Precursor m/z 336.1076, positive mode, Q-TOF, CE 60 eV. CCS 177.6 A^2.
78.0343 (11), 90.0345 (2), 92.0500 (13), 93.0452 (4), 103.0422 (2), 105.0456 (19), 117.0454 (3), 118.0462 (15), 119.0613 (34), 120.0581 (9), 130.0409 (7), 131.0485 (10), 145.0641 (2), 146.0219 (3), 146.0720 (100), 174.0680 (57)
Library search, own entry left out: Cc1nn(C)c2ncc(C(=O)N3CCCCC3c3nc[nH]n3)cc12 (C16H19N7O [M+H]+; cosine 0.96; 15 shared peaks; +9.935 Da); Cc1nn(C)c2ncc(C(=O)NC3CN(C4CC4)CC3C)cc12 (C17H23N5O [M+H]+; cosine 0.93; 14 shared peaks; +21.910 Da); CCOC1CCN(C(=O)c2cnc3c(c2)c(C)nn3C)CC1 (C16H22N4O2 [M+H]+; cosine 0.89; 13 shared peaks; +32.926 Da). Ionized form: [M+H]+. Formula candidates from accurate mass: C12H22ClN5S2 (-0.6 ppm), C15H12F3N5O (+2.8 ppm), C13H22Cl2F3NO (-8.1 ppm), C9H17ClF3N5O3 (+9.3 ppm); 70 CHNOPSFCl formulas within 10 ppm. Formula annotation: C15H12F3N5O. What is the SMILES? Cc1nn(C)c2ncc(C(=O)Nc3cc(C(F)(F)F)ccn3)cc12.
